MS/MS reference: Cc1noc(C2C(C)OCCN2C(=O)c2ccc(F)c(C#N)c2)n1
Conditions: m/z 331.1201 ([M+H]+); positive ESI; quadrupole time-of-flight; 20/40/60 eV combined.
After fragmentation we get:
intense: 247.089, 148.020 | moderate: 148.032, 120.025, 100.019 | faint: 331.121, 100.076
Ion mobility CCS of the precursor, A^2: 179.3
